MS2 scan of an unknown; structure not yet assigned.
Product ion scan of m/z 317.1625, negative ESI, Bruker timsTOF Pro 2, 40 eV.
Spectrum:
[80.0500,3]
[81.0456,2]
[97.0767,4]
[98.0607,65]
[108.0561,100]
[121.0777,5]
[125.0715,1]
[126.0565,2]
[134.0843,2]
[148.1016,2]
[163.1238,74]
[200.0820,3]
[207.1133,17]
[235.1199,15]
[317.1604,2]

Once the [M-H]- adduct is accounted for, M = 317.1625 + 1.0073 = 318.1698 Da.
A 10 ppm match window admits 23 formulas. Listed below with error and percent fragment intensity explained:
C16H22N4O3 +1.8 ppm, 100%
C14H27N2O4P -3.4 ppm, 100%
C10H23N8O2P +5.1 ppm, 100%
Tied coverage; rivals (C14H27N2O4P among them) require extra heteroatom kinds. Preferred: C16H22N4O3, +1.8 ppm, RDBE 8.
Fragment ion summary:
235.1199 C11H15N4O2-, loss of C5H6O
121.0777 C7H9N2-, loss of C9H12N2O3
108.0561 C5H6N3-, loss of C11H15NO3
98.0607 C5H8NO-, loss of C11H13N3O2
80.0500 C5H6N-, loss of C11H15N3O3
Product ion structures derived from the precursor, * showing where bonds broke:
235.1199 *NC1CC(C(=O)O)CC1n1cc(C2CC2)nn1
108.0561 *n1cc(C2CC2)nn1
98.0607 *NC(=O)CC1CC1
Annotation: C1(CC(=O)NC2CC(C(=O)O)CC2n2cc(C3CC3)nn2)CC1, C16H22N4O3
